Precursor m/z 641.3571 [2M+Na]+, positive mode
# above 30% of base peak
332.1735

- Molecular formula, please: C19H23N3O
- Can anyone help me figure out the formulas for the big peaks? 332.1735 C19H23N3NaO+
- Instrument: Bruker timsTOF Pro 2
- Collision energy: 20/40/60 eV combined
- Collision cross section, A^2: 254.9
